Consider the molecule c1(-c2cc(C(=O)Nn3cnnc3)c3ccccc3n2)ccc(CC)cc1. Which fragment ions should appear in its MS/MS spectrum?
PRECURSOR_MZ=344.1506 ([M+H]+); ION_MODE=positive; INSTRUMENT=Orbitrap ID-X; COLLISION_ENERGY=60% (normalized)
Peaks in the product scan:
70.0396|49 (C2H4N3+)
187.0500|3
204.0806|12 (C15H10N+)
217.0884|8 (C16H11N+)
218.0962|13 (C16H12N+)
231.0916|36 (C16H11N2+)
233.1198|35 (C17H15N+)
243.0914|12 (C17H11N2+)
244.0993|48 (C17H12N2+)
247.0864|11 (C16H11N2O+)
259.0868|26 (C17H11N2O+)
259.1227|66 (C18H15N2+)
260.0942|100
265.1094|4
275.1180|24 (C18H15N2O+)
